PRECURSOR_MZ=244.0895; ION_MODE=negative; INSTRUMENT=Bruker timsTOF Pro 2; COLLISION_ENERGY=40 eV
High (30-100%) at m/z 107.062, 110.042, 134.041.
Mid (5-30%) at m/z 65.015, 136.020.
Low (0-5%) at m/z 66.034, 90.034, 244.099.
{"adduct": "[M-H]-", "formula": "C13H12FN3O", "fragments": "136.020 C7H3FNO-; 110.042 C6H5FN-; 107.062 C6H7N2-", "smiles": "O=C(Nc1cccc(F)c1)c1cc(C2CC2)[nH]n1"}
